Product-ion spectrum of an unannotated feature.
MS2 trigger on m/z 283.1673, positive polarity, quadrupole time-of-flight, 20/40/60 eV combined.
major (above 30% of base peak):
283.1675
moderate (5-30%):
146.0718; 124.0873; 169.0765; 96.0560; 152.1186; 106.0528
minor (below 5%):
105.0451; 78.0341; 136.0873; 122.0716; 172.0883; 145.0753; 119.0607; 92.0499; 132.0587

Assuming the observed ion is [M+H]+, M is 283.1673 - 1.0073 = 282.1600 Da.
Considering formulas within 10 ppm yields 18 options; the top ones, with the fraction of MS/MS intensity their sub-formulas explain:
C12H19FN6O -1.5 ppm, 87%
C15H18N6 +2.6 ppm, 91%
C14H23ClN4 -3.9 ppm, 56%
C12H22N6S -9.4 ppm, 83%
Note: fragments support C15H18N6 best. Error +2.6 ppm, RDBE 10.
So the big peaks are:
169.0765 C11H9N2+, loss of C4H10N4
152.1186 C8H14N3+, loss of C7H5N3
146.0718 C8H8N3+, loss of C7H11N3
124.0873 C6H10N3+, loss of C9H9N3
96.0560 C4H6N3+, loss of C11H13N3
These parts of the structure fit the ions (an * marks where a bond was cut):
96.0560 *c1nncn1CC
Result: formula C15H18N6, SMILES CCn1cnnc1C1CCCN(c2cccnc2C#N)C1
Isomeric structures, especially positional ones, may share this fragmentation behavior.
